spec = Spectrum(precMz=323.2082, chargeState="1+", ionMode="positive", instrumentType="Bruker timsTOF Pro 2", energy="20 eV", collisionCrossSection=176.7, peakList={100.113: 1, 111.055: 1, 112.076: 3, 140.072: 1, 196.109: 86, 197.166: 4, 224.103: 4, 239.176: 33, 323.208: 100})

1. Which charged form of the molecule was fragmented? [M+H]+
2. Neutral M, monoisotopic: 322.2005
3. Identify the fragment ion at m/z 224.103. C10H14N3O3+
4. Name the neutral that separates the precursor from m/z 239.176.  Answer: C3H4N2O
5. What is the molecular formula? C16H26N4O3
6. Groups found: amide, tertiary amine, piperidine, morpholine
7. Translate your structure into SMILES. Cc1nnc(C2CN(CC(=O)N3CCC(C)CC3)CC(C)O2)o1
